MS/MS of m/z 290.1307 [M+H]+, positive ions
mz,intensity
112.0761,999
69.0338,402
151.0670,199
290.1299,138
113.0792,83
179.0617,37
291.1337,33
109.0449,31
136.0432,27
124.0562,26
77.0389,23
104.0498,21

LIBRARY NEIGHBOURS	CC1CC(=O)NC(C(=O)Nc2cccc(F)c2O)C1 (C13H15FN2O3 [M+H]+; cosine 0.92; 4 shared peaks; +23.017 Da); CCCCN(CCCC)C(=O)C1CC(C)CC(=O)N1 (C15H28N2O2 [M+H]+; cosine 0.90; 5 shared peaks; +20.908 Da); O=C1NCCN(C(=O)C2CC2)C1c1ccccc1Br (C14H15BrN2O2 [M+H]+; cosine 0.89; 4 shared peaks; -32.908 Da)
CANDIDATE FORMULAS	C16H20NO2P (+0.9 ppm), C15H16FN3O2 (+2.7 ppm), C9H18F3N3O4 (-5.2 ppm); 25 CHNOPSFCl formulas within 10 ppm
FORMULA	C15H16FN3O2
FRAGMENTS	179.0617 C9H8FN2O+; 151.0670 C8H8FN2+; 112.0761 C6H10NO+; 109.0449 C7H6F+; 69.0338 C4H5O+
SMILES	Cc1ccc(-c2noc(C3CC(C)CC(=O)N3)n2)c(F)c1
INSTRUMENT	Bruker timsTOF Pro 2
COLLISION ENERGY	20/40/60 eV combined
CCS	172.4
